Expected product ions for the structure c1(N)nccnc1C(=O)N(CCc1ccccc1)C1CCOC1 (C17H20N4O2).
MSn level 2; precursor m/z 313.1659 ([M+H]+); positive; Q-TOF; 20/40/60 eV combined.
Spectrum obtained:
[67.0294] 9, [69.0450] 3, [77.0387] 12, [79.0544] 12, [94.0402] 40, [96.0559] 31, [103.0547] 11, [105.0701] 83, [122.0352] 8, [124.0510] 4, [177.0769] 3, [190.1232] 9, [192.1388] 7, [243.1243] 5, [268.1325] 5, [313.1666] 100
CCS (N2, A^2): 169.5
